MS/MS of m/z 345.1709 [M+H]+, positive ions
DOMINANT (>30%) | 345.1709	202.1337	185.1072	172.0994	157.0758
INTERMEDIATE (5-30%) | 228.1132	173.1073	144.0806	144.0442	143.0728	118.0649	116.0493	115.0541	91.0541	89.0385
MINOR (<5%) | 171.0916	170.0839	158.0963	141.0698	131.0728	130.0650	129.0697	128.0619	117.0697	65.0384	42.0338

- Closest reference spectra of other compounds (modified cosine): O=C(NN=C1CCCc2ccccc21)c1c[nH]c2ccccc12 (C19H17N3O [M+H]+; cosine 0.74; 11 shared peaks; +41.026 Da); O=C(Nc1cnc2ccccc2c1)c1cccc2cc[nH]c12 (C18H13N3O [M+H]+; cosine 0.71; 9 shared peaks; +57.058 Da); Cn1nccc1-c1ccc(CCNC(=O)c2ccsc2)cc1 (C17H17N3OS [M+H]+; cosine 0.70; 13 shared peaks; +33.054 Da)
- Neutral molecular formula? C21H20N4O
- Identify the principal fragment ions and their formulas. 202.1337 C12H16N3+; 185.1072 C12H13N2+; 172.0994 C11H12N2+; 157.0758 C10H9N2+; 89.0385 C7H5+
- Notable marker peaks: 91.0541 = benzyl/tropylium
- Structure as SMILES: Cn1nccc1-c1ccc(CCNC(=O)c2cc3ccccc3[nH]2)cc1
- Proper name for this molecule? N-{2-[4-(1-methyl-1H-pyrazol-5-yl)phenyl]ethyl}-1H-indole-2-carboxamide
- Instrument: Orbitrap ID-X, MSn scans merged into one pseudo-MS2
- Energy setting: stepped or merged NCE 20/40/45/60
